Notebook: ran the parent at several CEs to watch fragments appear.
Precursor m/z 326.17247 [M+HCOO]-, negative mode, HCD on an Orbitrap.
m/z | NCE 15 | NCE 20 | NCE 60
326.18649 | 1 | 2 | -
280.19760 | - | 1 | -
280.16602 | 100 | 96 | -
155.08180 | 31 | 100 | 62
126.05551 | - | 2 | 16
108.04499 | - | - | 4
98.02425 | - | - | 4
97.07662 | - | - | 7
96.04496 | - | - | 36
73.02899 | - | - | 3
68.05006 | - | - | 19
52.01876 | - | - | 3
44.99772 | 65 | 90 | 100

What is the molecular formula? C14H23N3O3
Elucidated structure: O=C1COC2(CCN(C(=O)NC3CCCCC3)CC2)N1
Which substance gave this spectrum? N-cyclohexyl-3-oxo-1-oxa-4,8-diazaspiro[4.5]decane-8-carboxamide
